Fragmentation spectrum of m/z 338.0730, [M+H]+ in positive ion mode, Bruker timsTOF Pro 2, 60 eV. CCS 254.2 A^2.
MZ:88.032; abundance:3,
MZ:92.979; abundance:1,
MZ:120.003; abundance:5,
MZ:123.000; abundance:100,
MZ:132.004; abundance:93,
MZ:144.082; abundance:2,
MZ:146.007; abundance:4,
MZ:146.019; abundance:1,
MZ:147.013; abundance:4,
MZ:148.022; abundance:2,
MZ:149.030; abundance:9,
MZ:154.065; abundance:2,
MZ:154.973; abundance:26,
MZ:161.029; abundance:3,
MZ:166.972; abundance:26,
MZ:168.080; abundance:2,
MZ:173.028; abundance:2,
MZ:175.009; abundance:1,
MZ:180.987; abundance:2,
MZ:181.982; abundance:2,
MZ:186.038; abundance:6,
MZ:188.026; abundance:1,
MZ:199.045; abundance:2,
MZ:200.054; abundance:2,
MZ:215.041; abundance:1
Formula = C15H16ClN3O2S
Fragments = 146.007 C8H4NS+
Smiles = COC1(CC(=O)Nc2cccc(-c3nnsc3Cl)c2)CCC1
